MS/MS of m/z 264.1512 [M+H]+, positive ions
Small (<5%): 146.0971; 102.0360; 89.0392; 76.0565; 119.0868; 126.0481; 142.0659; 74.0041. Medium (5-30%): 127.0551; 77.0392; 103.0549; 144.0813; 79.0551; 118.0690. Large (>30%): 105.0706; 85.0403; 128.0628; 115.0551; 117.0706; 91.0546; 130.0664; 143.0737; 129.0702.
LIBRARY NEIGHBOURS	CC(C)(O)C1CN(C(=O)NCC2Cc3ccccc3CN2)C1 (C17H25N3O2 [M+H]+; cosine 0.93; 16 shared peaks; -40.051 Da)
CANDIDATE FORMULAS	C16H22ClN (-0.6 ppm), C14H18FN3O (+2.0 ppm), C12H23FNO2P (-4.3 ppm), C9H18F5N3 (+7.0 ppm); 10 CHNOPSFCl formulas within 10 ppm
FORMULA	C14H18FN3O
DIAGNOSTIC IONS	91.0546 = benzyl/tropylium
SMILES	N1Cc2ccccc2CC1CNC(=O)N1CC(F)C1
NAME	3-fluoro-N-[(1,2,3,4-tetrahydroisoquinolin-3-yl)methyl]azetidine-1-carboxamide
INSTRUMENT	Bruker timsTOF Pro 2
COLLISION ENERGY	60 eV
CCS	161.4
